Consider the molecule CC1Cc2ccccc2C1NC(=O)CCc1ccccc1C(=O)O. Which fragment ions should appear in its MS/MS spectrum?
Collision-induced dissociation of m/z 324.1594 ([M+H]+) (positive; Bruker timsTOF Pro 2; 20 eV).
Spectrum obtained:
131.0863	999	C10H11+
148.0766	57	C9H10NO+
158.0608	28	C10H8NO+
159.0449	272	C10H7O2+
176.0717	829	C10H10NO2+
177.0554	85	C10H9O3+
194.0823	41	C10H12NO3+
324.1597	38	C20H22NO3+
Collision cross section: 178.5
